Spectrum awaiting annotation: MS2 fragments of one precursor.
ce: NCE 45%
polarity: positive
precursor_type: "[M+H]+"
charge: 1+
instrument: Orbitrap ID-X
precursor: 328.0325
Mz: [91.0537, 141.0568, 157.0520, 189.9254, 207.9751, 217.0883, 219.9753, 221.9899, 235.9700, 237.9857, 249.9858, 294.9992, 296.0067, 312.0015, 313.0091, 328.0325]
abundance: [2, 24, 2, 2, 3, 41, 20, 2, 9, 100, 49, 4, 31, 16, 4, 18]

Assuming [M+H]+, subtracting the adduct gives 328.0325 - 1.0073 = 327.0252 Da for the neutral.
Elemental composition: C17H14BrNO, -2.0 ppm, RDBE 11.
Candidate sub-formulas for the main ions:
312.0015 C16H11BrNO+, loss of CH4
296.0067 C16H11BrN+, loss of methanol (CH4O)
249.9858 C11H9BrNO+, loss of benzene (C6H6)
237.9857 C10H9BrNO+, loss of C7H6
219.9753 C10H7BrN+, loss of C7H8O
217.0883 C16H11N+, loss of CH4BrO
141.0568 C10H7N+, loss of C7H8BrO
Taken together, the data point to COc1nc2cc(Br)ccc2cc1Cc1ccccc1 (C17H14BrNO).
